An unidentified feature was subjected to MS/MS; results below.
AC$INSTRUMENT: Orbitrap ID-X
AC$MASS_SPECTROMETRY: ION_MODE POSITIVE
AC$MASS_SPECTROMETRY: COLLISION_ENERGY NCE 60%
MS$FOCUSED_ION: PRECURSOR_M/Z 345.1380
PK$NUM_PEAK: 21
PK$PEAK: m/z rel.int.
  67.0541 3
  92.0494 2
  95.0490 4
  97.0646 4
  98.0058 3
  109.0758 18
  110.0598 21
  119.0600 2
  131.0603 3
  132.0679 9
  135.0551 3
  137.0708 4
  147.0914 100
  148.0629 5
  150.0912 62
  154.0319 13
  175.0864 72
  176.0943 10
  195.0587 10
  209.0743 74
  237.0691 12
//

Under [M+H]+, neutral M equals 345.1380 - 1.0073 = 344.1307 Da.
Mass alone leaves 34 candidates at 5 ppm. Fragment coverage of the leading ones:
C17H20N4O2S +0.1 ppm, 100%
C14H21FN4O3S -3.2 ppm, 100%
C12H15F3N8O -4.0 ppm, 77%
C10H17FN10OS +4.6 ppm, 97%
C15H25N2O3PS -4.7 ppm, 100%
Tied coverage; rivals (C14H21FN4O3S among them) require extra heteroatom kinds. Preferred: C17H20N4O2S, +0.1 ppm, RDBE 10.
Working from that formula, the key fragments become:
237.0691 C11H13N2O2S+, loss of C6H8N2
209.0743 C10H13N2OS+, loss of C7H8N2O
195.0587 C9H11N2OS+, loss of C8H10N2O
176.0943 C10H12N2O+, loss of C7H9N2OS
175.0864 C10H11N2O+, loss of C7H10N2OS
154.0319 C7H8NOS+, loss of C10H13N3O
147.0914 C9H11N2+, loss of C8H10N2O2S
132.0679 C8H8N2+, loss of C9H13N2O2S
109.0758 C6H9N2+, loss of C11H12N2O2S
Matched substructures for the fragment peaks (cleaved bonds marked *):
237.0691 *C(=O)CC1CSc2nc(C(C)C)cc(=O)n21
209.0743 *CC1CSc2nc(C(C)C)cc(=O)n21
195.0587 *C1CSc2nc(C(C)C)cc(=O)n21
176.0943 *CC(*)CC(=O)Nc1ncccc1C
Compound: Cc1cccnc1NC(=O)CC1CSc2nc(C(C)C)cc(=O)n21; Formula: C17H20N4O2S
